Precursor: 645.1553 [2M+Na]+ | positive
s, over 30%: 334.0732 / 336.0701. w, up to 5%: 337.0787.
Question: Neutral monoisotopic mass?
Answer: 311.0837
Question: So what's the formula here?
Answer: C14H15ClFN3O2
Question: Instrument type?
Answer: Bruker timsTOF Pro 2
Question: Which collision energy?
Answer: stepped 20/40/60 eV
Question: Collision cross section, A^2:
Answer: 231.1
